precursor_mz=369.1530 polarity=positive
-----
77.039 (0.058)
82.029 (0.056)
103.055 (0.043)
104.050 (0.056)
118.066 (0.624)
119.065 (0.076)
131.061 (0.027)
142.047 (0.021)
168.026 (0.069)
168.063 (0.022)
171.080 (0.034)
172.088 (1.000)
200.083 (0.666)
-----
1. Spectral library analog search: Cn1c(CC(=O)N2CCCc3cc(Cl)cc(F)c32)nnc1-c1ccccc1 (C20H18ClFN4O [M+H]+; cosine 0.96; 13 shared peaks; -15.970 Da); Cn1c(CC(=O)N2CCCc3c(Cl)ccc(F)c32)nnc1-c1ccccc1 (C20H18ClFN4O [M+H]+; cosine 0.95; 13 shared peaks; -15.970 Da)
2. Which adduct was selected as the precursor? [M+H]+
3. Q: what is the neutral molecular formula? C20H18F2N4O
4. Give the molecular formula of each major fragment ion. 200.083 C11H10N3O+; 168.026 C8H4F2NO+; 77.039 C6H5+
5. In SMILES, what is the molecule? Cn1c(CC(=O)N2CCCc3cc(F)c(F)cc32)nnc1-c1ccccc1
6. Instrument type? Bruker timsTOF Pro 2
7. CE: 60 eV
8. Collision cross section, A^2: 190.3
